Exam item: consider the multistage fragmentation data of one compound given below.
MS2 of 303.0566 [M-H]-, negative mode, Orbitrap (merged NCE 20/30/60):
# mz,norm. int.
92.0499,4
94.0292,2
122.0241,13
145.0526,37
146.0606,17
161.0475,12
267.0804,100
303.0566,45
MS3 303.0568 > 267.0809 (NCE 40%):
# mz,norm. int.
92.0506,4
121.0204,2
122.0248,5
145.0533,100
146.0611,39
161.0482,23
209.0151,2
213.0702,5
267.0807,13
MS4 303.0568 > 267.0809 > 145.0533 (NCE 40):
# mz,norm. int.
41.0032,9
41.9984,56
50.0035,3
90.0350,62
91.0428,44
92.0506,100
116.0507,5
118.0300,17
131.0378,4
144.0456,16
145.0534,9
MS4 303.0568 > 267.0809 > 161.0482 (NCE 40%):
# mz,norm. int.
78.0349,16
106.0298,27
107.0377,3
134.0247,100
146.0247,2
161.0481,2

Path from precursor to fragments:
C12H16ClN2O3S- -(ClH)-> C12H15N2O3S- -(C3H8NO2S)-> C9H7NO-
Formula: C12H17ClN2O3S
Smiles: CC(C)NS(=O)(=O)c1ccc(NC(=O)C(C)Cl)cc1
